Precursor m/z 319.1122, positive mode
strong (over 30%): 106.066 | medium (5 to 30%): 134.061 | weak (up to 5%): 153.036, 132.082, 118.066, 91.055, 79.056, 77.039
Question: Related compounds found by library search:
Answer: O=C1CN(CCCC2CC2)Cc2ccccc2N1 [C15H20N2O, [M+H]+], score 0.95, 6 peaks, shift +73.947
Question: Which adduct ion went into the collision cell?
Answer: [M+H]+
Question: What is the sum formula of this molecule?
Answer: C16H18N2O3S
Question: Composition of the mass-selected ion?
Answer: C16H19N2O3S+
Question: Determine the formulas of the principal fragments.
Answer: 134.061 C8H8NO+; 106.066 C7H8N+
Question: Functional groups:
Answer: amide, sulfone, primary amine, benzene ring
Question: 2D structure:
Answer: CC(N)C(=O)Nc1ccccc1CS(=O)(=O)c1ccccc1
Question: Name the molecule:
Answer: (2S)-2-amino-N-{2-[(benzenesulfonyl)methyl]phenyl}propanamide
Question: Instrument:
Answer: Bruker timsTOF Pro 2
Question: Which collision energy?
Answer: 40 eV
Question: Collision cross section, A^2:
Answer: 171.4
